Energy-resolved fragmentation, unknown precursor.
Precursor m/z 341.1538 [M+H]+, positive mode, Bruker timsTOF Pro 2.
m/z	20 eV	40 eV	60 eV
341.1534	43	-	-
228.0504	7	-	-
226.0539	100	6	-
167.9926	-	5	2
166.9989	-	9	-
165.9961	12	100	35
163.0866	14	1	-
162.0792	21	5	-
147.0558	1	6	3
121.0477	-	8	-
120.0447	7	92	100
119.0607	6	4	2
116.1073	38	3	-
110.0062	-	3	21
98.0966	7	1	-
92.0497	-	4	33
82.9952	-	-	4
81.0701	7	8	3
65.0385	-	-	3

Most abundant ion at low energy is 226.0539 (C10H12NO3S+); at high energy it is 120.0447 (C7H6NO+).
- Label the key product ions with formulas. 226.0539 C10H12NO3S+, 165.9961 C7H4NO2S+, 163.0866 C9H11N2O+, 162.0792 C9H10N2O+, 120.0447 C7H6NO+, 116.1073 C6H14NO+, 110.0062 C5H4NS+, 92.0497 C6H6N+
- Molecular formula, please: C16H24N2O4S
- Resolved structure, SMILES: CCCS(=O)(=O)Nc1ccccc1C(=O)NC1CC(O)C1(C)C
